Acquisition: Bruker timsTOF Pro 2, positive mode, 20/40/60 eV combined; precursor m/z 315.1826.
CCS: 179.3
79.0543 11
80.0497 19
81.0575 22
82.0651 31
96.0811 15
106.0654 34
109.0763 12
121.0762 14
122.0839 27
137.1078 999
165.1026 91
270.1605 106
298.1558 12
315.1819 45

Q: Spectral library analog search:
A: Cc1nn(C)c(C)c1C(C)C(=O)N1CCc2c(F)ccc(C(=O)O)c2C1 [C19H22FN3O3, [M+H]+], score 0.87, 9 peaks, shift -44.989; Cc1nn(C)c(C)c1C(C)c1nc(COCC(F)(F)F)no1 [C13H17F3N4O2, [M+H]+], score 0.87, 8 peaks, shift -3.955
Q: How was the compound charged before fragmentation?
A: [M+H]+
Q: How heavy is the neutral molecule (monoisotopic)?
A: 314.1743
Q: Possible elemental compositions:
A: C17H22N4O2 (+3.3 ppm), C10H19FN10O (+8.2 ppm), C10H27FN6S2 (+9.7 ppm); 27 CHNOPSFCl formulas within 10 ppm
Q: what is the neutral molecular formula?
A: C17H22N4O2
Q: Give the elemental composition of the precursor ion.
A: C17H23N4O2+
Q: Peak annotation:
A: 270.1605 C16H20N3O+, 165.1026 C9H13N2O+, 137.1078 C8H13N2+
Q: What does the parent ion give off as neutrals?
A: CH3NO (formamide (or NH3 + CO)) to 270.1605
Q: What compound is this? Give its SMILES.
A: c1(C(NC(=O)C(C)c2c(C)nn(C)c2C)C(N)=O)ccccc1
